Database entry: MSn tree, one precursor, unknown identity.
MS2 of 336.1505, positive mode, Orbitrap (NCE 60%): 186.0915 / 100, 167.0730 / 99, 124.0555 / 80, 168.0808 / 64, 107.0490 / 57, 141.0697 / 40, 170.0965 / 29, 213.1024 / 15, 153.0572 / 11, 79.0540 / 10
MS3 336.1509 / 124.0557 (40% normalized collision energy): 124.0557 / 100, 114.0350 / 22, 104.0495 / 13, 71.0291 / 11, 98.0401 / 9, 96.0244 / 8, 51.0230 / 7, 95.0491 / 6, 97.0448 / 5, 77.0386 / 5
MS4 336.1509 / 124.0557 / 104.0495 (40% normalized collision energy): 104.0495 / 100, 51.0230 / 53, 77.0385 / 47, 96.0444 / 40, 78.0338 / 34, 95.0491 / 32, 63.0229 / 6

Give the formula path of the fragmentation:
C20H19FN3O+, minus C13H12N2O gives C7H7FN+, minus FH gives C7H6N+
How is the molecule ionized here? [M+H]+. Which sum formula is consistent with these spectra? C20H18FN3O. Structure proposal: Cc1cccc(-c2cncc(C(=O)NC(C)c3ncccc3F)c2)c1.
